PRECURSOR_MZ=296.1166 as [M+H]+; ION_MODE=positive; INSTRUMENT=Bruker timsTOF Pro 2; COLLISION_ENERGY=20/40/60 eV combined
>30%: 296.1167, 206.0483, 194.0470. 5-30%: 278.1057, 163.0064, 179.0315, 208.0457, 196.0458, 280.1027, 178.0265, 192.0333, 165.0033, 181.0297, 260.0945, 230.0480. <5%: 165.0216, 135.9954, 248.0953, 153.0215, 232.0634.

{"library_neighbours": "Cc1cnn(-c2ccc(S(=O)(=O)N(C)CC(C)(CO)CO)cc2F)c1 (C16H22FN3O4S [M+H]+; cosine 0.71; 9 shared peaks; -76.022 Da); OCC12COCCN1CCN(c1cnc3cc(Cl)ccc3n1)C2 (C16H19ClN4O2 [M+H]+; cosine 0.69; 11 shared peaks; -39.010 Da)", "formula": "C14H18ClN3O2", "fragments": "278.1057 C14H17ClN3O+, 206.0483 C10H9ClN3+, 194.0470 C9H9ClN3+, 192.0333 C9H7ClN3+, 163.0064 C8H4ClN2+", "smiles": "CN(CC(C)(CO)CO)c1ccc2cc(Cl)cnc2n1"}
